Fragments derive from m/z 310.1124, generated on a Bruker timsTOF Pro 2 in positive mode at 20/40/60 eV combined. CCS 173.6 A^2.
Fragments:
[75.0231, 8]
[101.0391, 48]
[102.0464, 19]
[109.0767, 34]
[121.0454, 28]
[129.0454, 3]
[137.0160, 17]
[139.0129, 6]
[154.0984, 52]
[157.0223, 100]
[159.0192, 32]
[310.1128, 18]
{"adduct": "[M+H]+", "formula": "C15H17ClFN3O", "smiles": "Cc1cc(C)n(CC(=O)NC(C)c2ccc(F)cc2Cl)n1"}
